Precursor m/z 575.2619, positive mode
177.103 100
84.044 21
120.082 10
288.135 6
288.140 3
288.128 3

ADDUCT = [2M+H]+
FORMULA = C15H17N3O3
FRAGMENTS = 288.135 C15H18N3O3+; 177.103 C10H13N2O+; 120.082 C8H10N+; 84.044 C4H6NO+
SMILES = CN1CCc2ccc(NC(=O)C3CCC(=O)N3)cc2C1=O
INSTRUMENT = Bruker timsTOF Pro 2
COLLISION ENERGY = 60 eV
CCS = 224.8
